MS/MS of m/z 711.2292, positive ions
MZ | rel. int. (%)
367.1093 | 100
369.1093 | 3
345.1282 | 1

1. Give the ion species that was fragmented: [2M+Na]+
2. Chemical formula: C18H20N2O3S
3. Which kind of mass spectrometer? Bruker timsTOF Pro 2
4. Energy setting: 60 eV
5. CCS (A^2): 261.1
